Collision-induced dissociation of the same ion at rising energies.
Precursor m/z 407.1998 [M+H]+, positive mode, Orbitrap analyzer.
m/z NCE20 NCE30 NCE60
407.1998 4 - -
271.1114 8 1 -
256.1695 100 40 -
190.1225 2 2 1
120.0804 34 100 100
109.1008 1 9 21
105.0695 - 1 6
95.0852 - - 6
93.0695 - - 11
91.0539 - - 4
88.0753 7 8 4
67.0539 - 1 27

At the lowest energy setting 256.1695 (C17H22NO+) is the base peak; at the highest, 120.0804 (C8H10N+) is.
Which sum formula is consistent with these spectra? C21H30N2O4S. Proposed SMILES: O=C(CC1CC2CCC1C2)NCc1ccccc1CS(=O)(=O)N1CCOCC1.
